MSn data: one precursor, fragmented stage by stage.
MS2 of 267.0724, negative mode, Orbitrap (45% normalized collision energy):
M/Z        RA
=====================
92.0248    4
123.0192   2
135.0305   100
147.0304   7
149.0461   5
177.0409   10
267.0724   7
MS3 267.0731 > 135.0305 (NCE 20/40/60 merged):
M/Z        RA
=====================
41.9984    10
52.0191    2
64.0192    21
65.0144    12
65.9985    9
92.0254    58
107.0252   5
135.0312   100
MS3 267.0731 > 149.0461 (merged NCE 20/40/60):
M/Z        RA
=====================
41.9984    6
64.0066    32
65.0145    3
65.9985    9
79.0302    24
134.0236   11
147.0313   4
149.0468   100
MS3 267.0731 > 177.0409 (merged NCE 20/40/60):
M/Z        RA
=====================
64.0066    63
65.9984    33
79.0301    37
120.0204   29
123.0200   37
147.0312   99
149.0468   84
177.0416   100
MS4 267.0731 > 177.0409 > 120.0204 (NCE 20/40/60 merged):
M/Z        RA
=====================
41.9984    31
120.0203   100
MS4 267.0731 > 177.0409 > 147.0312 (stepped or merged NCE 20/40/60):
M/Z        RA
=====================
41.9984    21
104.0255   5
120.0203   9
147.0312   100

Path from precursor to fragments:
C10H11N4O5- -(C3H6O3)-> C7H5N4O2- -(C2H3NO)-> C5H2N3O-
C10H11N4O5- -(C3H6O3)-> C7H5N4O2- -(CH2O)-> C6H3N4O-
adduct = [M-H]-
formula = C10H12N4O5
class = Pyrazolo3,4-dpyrimidine glycosides
smiles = C1(CO)OC(n2ncc3c(O)ncnc32)C(O)C1O
